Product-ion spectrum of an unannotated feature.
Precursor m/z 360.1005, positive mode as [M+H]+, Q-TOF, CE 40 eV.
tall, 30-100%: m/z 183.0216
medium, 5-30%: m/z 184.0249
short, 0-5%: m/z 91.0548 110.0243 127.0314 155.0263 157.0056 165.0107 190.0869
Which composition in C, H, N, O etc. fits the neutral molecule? C19H18ClNO4
Proposed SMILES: c1c(CN2C(=O)C3C4C=CC(CC4)C3C2=O)c(Cl)cc2c1OCCO2
